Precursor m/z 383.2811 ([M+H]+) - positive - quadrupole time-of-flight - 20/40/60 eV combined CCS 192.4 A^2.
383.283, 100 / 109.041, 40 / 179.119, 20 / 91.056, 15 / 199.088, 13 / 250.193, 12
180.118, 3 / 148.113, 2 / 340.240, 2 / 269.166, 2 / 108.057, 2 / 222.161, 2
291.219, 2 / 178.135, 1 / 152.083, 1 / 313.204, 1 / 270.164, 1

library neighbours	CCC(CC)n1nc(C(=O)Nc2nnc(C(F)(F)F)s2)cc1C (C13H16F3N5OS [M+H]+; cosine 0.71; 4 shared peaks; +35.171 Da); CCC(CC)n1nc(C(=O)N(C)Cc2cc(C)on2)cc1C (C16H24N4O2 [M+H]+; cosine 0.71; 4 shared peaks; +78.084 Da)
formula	C23H34N4O
fragments	179.119 C10H15N2O+; 109.041 C5H5N2O+; 91.056 C7H7+
rdbe	9
groups	amide; tertiary amine; benzene ring; pyrazole
smiles	CCC(CC)n1nc(C(=O)N2CCN(Cc3ccccc3)CC(C)C2)cc1C
